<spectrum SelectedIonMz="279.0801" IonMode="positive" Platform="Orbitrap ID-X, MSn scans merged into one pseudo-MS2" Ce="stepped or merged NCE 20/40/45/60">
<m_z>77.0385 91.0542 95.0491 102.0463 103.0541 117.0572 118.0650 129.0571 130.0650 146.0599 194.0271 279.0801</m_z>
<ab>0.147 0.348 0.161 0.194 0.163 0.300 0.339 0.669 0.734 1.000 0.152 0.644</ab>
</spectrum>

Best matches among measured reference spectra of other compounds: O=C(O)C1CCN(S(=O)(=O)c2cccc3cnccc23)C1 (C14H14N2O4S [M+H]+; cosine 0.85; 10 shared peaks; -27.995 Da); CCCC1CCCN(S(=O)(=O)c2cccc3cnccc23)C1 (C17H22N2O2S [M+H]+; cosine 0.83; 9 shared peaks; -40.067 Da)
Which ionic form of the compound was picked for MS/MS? [M+H]+
Monoisotopic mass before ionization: 278.0725
Neutral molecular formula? C13H14N2O3S
Major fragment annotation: 194.0271 C9H8NO2S+; 130.0650 C9H8N+; 129.0571 C9H7N+; 77.0385 C6H5+
2D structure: O=S(=O)(c1cccc2cnccc12)N1CCOCC1
